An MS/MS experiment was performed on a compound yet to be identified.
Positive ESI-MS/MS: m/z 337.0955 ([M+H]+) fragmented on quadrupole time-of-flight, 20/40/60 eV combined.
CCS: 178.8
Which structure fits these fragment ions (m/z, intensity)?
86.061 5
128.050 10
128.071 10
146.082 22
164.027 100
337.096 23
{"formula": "C16H17ClN2O4", "smiles": "O=C(O)CC1CN(C(=O)Cc2c[nH]c3cc(Cl)ccc23)CCO1"}
